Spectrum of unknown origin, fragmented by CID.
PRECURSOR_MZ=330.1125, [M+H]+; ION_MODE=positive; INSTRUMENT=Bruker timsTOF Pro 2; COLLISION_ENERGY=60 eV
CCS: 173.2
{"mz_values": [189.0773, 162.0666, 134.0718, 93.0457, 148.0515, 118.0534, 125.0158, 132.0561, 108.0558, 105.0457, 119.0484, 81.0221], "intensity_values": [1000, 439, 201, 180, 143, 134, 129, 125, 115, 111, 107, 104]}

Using [M+H]+, the arithmetic 330.1125 - 1.0073 gives 329.1052 Da for M.
62 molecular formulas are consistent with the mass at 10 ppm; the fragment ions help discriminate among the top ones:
C11H13F2N7O3 +1.3 ppm, 100%
C14H15N7OS -2.0 ppm, 100%
C16H16ClN5O +2.7 ppm, 100%
The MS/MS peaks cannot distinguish C16H16ClN5O from C11H13F2N7O3. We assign C16H16ClN5O (+2.7 ppm error, RDBE 11).
Candidate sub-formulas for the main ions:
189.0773 C9H9N4O+, loss of C7H8ClN
134.0718 C7H8N3+, loss of C9H9ClN2O
132.0561 C7H6N3+, loss of C9H11ClN2O
125.0158 C7H6Cl+, loss of C9H11N5O; chlorobenzyl
119.0484 C8H7O+, loss of C8H10ClN5
108.0558 C5H6N3+, loss of C11H11ClN2O
Possible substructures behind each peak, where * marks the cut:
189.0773 *C(=O)c1c(C)nn(C)c1-n1cccn1
125.0158 *Cc1ccccc1Cl
Pretty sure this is N-[(2-chlorophenyl)methyl]-2',5'-dimethyl-2'H-[1,3'-bipyrazole]-4'-carboxamide, C16H16ClN5O, SMILES c1ccc(CNC(=O)c2c(C)nn(C)c2-n2cccn2)c(Cl)c1.
